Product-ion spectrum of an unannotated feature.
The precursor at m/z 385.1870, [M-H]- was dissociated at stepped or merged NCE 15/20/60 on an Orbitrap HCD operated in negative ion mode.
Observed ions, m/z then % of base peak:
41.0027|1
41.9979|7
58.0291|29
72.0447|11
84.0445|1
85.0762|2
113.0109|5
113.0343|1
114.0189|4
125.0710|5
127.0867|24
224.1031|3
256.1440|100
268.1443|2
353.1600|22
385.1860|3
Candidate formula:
C20H26N4O4
Equivalents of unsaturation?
10
Predicted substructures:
ester; amide; methoxy; urea; benzene ring; indole; piperazine
Annotated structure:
COC(=O)C(C)NC(=O)N1CCN(C(=O)CCc2c[nH]c3ccccc23)CC1
